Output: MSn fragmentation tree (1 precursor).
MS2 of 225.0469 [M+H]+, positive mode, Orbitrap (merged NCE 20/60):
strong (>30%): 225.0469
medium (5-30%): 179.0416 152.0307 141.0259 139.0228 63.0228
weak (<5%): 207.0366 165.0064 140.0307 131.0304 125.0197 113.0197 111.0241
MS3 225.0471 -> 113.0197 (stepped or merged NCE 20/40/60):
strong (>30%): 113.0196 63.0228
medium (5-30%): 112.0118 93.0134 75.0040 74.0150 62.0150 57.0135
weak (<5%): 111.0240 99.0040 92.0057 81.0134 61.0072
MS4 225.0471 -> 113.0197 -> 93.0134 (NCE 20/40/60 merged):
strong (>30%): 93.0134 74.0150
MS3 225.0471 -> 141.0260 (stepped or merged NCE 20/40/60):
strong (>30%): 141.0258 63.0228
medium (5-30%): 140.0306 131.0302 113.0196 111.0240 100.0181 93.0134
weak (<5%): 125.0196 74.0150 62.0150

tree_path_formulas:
C10H7F2N2O2+ -(C4H4N2O2)-> C6H3F2+ -(FH)-> C6H2F+
Formula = C10H6F2N2O2
Smiles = O=C(O)c1ccn(-c2c(F)cccc2F)n1
